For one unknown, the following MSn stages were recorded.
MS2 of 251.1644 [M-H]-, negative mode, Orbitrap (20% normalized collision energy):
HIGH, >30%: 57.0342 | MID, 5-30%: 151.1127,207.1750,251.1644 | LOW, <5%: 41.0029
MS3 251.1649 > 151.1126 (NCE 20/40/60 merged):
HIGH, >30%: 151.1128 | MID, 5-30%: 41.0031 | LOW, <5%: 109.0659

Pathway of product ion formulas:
C15H23O3- -(C5H8O2)-> C10H15O-
{"formula": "C15H24O3", "name": "(4S)-7-methylidene-10-oxo-4-(propan-2-yl)undec-5-enoic acid", "smiles": "C(CC(=C)C=CC(CCC(=O)O)C(C)C)C(C)=O"}
